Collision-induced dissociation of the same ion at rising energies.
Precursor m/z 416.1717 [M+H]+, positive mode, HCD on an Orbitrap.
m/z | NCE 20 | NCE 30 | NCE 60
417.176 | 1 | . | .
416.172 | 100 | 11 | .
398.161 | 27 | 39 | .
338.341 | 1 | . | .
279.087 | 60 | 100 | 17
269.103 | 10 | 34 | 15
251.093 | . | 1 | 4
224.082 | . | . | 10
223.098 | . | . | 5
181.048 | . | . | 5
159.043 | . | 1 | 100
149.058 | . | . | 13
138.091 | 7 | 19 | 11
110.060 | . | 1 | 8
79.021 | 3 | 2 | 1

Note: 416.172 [C23H22N5O3+] is the top peak at low CE, replaced by 159.043 [C8H5N3O+] once the energy is high.
What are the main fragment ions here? 398.161 C23H20N5O2+; 279.087 C15H11N4O2+; 269.103 C14H13N4O2+; 159.043 C8H5N3O+; 138.091 C8H12NO+. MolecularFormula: C23H21N5O3. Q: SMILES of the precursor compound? CCOc1ccc(NC(=O)Cc2nnc3ccc(C(=O)Nc4ccccc4)cn23)cc1. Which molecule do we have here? 3-{[(4-ETHOXYPHENYL)CARBAMOYL]METHYL}-N-PHENYL-[1,2,4]TRIAZOLO[4,3-A]PYRIDINE-6-CARBOXAMIDE.
